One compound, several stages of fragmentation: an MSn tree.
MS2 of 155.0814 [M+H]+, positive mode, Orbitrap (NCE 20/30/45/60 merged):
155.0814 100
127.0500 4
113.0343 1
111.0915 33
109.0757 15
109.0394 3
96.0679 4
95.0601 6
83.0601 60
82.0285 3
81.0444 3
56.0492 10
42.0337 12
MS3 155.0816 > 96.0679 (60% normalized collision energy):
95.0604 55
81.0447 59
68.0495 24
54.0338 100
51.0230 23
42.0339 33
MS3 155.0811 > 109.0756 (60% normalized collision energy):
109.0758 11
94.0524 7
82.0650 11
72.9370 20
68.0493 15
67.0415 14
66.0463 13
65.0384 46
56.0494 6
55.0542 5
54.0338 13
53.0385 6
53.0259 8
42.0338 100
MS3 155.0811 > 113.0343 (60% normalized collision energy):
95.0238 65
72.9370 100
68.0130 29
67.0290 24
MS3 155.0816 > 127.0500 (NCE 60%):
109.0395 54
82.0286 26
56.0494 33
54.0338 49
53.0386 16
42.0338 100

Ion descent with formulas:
C7H11N2O2+ -(C2H3O2)-> C5H8N2+
C7H11N2O2+ -(CH2O2)-> C6H9N2+
C7H11N2O2+ -(C3H6)-> C4H5N2O2+
C7H11N2O2+ -(C2H4)-> C5H7N2O2+
1. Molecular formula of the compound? C7H10N2O2
2. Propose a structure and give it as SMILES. CCc1nn(C)cc1C(=O)O
